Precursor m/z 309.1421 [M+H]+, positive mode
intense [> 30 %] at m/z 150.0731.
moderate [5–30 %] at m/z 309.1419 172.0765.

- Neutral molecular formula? C16H18F2N2O2
- Moieties: tertiary amine, benzene ring
- Can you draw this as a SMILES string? Cc1ccc(-c2cc(CN3CCOCC(F)(F)C3)on2)cc1
- Which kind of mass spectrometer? Bruker timsTOF Pro 2
- CE: 20 eV
- Collision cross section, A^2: 175.5
